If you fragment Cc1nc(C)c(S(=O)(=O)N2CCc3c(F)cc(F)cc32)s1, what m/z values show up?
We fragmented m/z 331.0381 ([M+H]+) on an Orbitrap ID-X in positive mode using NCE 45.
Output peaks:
42.0337	18	C2H4N+
58.9947	12
60.0026	13
72.0025	24
73.0103	20
75.0134	6
113.0290	95	C5H7NS+
114.0368	100	C5H8NS+
129.0239	12
154.0459	20	C8H6F2N+
155.0537	47
177.9989	19	C5H8NO2S2+
